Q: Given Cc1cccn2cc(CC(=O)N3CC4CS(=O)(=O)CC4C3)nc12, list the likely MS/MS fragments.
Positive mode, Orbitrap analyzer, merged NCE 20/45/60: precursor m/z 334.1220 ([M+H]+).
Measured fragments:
Ion m/z = 334.122,270.160,173.071,162.058,145.076,119.060
relative abundance = 39,3,11,3,100,6
annotation = C16H20N3O3S+,C16H20N3O+,C10H9N2O+,C6H12NO2S+,C9H9N2+,C7H7N2+
